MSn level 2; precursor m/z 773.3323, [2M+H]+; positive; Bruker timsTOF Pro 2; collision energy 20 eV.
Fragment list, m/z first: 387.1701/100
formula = C19H23ClN6O
